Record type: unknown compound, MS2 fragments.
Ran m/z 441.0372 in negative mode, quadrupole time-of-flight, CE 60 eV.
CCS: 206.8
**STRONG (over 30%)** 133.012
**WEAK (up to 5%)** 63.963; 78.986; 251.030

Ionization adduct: [M-H]-. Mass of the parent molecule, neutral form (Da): 442.0457. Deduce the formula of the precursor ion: C21H14FN2O4S2-. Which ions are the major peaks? 78.986 CH3O2S-, 63.963 O2S-. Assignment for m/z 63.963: O2S-. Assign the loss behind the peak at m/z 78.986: C20H11FN2O2S. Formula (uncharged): C21H15FN2O4S2. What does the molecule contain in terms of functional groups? amide; sulfone; benzene ring; furan; thiazole; aryl fluoride. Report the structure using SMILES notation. CS(=O)(=O)c1ccc(F)c(NC(=O)c2sc(-c3ccco3)nc2-c2ccccc2)c1. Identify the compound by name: N-(2-fluoro-5-methanesulfonylphenyl)-2-(furan-2-yl)-4-phenyl-1,3-thiazole-5-carboxamide.
